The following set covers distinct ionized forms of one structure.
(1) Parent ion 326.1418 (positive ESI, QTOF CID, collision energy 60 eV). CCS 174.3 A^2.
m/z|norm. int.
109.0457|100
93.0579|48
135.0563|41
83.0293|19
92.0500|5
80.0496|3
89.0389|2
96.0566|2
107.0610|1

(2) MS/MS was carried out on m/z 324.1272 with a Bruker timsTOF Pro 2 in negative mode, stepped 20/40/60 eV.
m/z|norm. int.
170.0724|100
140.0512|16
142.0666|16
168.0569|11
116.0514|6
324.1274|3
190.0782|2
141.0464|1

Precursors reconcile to 325.1345 from 326.1418 as [M+H]+; 325.1345 from 324.1272 as [M-H]-.
Formula: C17H16FN5O
Fragments: from the [M-H]- precursor, 170.0724 C10H8N3-, 168.0569 C10H6N3-, 142.0666 C10H8N-
Smiles: c1ccc(F)c(Cn2nccc2NC(=O)NCc2cccnc2)c1
